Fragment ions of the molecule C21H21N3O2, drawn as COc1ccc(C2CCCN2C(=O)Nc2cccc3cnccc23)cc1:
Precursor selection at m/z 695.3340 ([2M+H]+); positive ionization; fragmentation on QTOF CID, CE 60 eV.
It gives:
161.097 [26] C11H13O+
171.056 [100] C10H7N2O+
178.123 [22] C11H16NO+
348.172 [5] C21H22N3O2+
CCS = 269.6
